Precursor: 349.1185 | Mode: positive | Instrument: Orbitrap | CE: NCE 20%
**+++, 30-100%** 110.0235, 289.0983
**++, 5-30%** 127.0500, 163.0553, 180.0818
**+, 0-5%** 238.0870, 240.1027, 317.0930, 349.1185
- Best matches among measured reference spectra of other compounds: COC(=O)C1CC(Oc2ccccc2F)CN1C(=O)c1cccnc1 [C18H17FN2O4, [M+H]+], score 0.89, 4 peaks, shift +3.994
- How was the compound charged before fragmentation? [M+H]+
- Which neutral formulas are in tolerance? C17H17FN2O5 (-2.7 ppm), C15H17ClN6O2 (+3.1 ppm), C10H22F2N4O3S2 (+3.1 ppm); 48 CHNOPSFCl formulas within 5 ppm
- Which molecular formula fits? C17H17FN2O5
- Note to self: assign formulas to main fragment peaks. 289.0983 C15H14FN2O3+, 180.0818 C10H11FNO+, 163.0553 C10H8FO+, 127.0500 C5H7N2O2+, 110.0235 C5H4NO2+
- List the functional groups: ester; amide; methoxy; benzene ring; pyrrolidine; aryl fluoride
- Structure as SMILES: COC(=O)C1CC(Oc2ccccc2F)CN1C(=O)c1cc(C)on1
